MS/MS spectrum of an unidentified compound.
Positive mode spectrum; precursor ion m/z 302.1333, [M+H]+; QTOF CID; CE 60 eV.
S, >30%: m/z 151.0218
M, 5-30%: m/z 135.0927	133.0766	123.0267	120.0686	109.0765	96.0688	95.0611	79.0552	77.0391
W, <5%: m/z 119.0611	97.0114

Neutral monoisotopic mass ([M+H]+): 302.1333 - 1.0073 = 301.1260 Da
The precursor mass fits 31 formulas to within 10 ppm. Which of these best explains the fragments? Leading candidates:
C16H19N3OS +3.8 ppm, 100%
C12H19N3O6 -4.5 ppm, 100%
C13H17F2N3O3 +7.4 ppm, 100%
Coverage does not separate C16H19N3OS from C12H19N3O6; the formula is C16H19N3OS (+3.8 ppm, RDBE 9).
Main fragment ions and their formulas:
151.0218 C8H7OS+, loss of C8H13N3
135.0927 C8H11N2+, loss of C8H9NOS
133.0766 C8H9N2+, loss of C8H11NOS
123.0267 C7H7S+, loss of C9H13N3O
120.0686 C7H8N2+, loss of C9H12NOS
109.0765 C6H9N2+, loss of C10H11NOS
96.0688 C5H8N2+, loss of C11H12NOS
95.0611 C5H7N2+, loss of C11H13NOS
Fragment-to-structure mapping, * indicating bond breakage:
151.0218 *C(=O)c1cc2c(s1)CCC2
135.0927 *C1CCc2nc(C)cn2C1
133.0766 *C1CCc2nc(C)cn2C1
123.0267 *c1cc2c(s1)CCC2
The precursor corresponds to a C16H19N3OS species with structure Cc1cn2c(n1)CCC(NC(=O)c1cc3c(s1)CCC3)C2.
